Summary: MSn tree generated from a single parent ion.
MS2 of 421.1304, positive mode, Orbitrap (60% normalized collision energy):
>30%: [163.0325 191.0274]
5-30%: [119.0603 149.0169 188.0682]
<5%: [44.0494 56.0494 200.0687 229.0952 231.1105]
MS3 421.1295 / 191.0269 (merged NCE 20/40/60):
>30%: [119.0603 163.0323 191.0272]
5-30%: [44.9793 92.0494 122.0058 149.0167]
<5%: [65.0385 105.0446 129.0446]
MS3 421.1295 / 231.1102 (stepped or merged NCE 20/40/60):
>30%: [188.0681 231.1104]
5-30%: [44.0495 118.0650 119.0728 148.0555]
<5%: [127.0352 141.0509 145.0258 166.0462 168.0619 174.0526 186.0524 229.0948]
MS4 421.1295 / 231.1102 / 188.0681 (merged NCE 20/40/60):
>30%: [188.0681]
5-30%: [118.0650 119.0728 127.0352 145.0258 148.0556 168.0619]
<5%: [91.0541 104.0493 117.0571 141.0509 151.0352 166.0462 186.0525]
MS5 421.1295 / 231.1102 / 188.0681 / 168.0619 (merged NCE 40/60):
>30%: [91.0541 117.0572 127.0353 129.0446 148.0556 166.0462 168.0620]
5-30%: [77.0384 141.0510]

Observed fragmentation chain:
C20H20F3N4OS+, minus C11H13F3N2 gives C9H7N2OS+
C20H20F3N4OS+, minus C9H6N2OS gives C11H14F3N2+, minus C2H5N gives C9H9F3N+, minus FH gives C9H8F2N+
1. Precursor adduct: [M+H]+
2. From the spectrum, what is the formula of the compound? C20H19F3N4OS
3. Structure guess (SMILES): O=C(CSc1nc2ccccc2[nH]1)N1CCN(c2cccc(C(F)(F)F)c2)CC1
4. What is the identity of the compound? 2-[(2-oxo-2-{4-[3-(trifluoromethyl)phenyl]-1-piperazinyl}ethyl)sulfanyl]-1H-benzimidazole
